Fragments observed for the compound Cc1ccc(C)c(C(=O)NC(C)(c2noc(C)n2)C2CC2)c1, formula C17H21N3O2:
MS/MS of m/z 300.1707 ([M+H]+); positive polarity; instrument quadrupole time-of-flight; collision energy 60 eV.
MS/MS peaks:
strong (>30%): 77.039 79.054 103.055 105.071
medium (5-30%): 65.039 80.050 82.066 91.055 92.050 107.087 109.077 133.066
CCS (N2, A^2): 171.3
